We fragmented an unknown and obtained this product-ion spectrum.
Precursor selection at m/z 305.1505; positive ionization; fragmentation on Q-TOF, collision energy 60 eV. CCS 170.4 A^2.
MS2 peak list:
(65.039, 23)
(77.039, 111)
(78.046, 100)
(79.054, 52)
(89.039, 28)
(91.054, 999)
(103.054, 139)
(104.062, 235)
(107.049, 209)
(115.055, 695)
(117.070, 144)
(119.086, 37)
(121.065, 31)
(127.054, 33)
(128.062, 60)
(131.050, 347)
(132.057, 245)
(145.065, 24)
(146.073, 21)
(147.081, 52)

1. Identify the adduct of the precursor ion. [M+H]+
2. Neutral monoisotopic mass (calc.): 304.1423
3. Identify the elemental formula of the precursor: C16H21N2O4+
4. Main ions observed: 131.050 C9H7O+; 115.055 C9H7+; 91.054 C7H7+
5. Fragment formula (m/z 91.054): C7H7+
6. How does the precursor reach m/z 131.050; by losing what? C7H14N2O3
7. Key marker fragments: 77.039 = phenyl
8. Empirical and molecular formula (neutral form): C16H20N2O4
9. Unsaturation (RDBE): 8
10. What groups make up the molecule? amide, alcohol, methoxy, benzene ring, pyrrolidine
11. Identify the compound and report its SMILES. COc1cccc(C2(C(=O)N3CCC(O)(C(N)=O)C3)CC2)c1
